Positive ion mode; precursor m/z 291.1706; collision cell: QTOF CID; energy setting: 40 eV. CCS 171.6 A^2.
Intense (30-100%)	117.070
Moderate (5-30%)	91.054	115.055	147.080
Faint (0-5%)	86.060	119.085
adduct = [M+H]+
neutral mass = 290.1630
precursor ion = C16H23N2O3+
fragments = 147.080 C10H11O+; 117.070 C9H9+; 115.055 C9H7+; 91.054 C7H7+
formula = C16H22N2O3
smiles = CNC(=O)C1CN(Cc2cccc3c2CCOC3)CCO1
